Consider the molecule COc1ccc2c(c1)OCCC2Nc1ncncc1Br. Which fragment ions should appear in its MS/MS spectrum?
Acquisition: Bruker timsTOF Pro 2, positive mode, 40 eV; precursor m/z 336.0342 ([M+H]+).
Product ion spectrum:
{103.055, 42}[C8H7+] {105.071, 69}[C8H9+] {119.050, 56}[C8H7O+] {135.081, 203}[C9H11O+] {163.076, 349}[C10H11O2+] {173.967, 999}[C4H5BrN3+]
CCS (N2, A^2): 172.1
